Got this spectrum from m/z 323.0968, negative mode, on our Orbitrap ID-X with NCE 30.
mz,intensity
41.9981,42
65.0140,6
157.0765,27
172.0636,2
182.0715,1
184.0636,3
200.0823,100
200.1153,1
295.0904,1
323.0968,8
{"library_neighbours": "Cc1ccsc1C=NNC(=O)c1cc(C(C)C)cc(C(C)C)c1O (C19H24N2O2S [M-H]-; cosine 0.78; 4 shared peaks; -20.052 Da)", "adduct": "[M-H]-", "neutral_mass": "324.1045", "candidate_formulas": "C17H16N4OS (-1.3 ppm), C11H15F3N4O4 (-1.4 ppm), C14H22F2O2S2 (+3.5 ppm), C14H17FN4O2S (-4.8 ppm), C12H20O10 (-4.8 ppm); 31 CHNOPSFCl formulas within 5 ppm", "formula": "C17H16N4OS", "diagnostic_ions": "41.9981 = cyanate", "smiles": "Cc1ccc(-c2cc(C(=O)NN=Cc3sccc3C)[nH]n2)cc1"}
